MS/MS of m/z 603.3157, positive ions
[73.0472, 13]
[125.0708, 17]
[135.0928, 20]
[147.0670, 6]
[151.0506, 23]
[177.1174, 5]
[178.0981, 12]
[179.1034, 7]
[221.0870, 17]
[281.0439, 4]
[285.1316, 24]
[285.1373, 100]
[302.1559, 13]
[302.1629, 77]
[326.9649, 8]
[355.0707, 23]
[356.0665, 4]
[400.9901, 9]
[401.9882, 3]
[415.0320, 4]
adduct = [2M+H]+
formula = C15H19N5O2
fragments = 302.1629 C15H20N5O2+, 178.0981 C9H12N3O+, 151.0506 C7H7N2O2+, 135.0928 C8H11N2+, 125.0708 C6H9N2O+
smiles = Cn1cc(C(N)=O)cc1C(=O)N1CCCCC1c1cc[nH]n1
name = 1-methyl-5-[2-(1H-pyrazol-3-yl)piperidine-1-carbonyl]-1H-pyrrole-3-carboxamide
instrument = Bruker timsTOF Pro 2
collision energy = 20/40/60 eV combined
ccs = 229.6
